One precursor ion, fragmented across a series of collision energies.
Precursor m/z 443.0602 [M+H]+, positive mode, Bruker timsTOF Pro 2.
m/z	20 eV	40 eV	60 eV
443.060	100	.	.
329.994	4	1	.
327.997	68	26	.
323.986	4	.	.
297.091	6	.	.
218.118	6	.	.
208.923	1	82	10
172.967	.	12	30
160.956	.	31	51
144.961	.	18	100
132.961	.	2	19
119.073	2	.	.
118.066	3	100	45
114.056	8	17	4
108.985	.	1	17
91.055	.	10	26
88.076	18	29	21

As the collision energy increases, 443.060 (C19H21Cl2N2O4S+) gives way to 144.961 (C6H3Cl2+) as the dominant ion.
1. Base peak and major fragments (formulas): 327.997 C14H12Cl2NO2S+, 208.923 C6H3Cl2O2S+, 144.961 C6H3Cl2+, 118.066 C8H8N+, 114.056 C5H8NO2+, 108.985 C6H2Cl+, 91.055 C7H7+, 88.076 C4H10NO+
2. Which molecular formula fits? C19H20Cl2N2O4S
3. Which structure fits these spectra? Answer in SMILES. c1(Cl)cccc(Cl)c1S(=O)(=O)NC(Cc1ccccc1)C(=O)N1CCOCC1
